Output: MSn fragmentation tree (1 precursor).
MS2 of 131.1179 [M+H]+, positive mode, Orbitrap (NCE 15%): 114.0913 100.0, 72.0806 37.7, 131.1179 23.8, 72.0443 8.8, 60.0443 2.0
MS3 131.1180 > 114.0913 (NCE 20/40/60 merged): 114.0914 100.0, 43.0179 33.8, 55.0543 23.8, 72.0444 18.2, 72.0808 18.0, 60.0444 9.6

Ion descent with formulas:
C6H15N2O+ -(H3N)-> C6H12NO+
- Candidate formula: C6H14N2O
- What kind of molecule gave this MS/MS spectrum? Carboximidic acids
- Which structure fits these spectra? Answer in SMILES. CC(=O)NCCCCN
- Proposed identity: N-(4-aminobutyl)acetamide
- Note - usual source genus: Homo
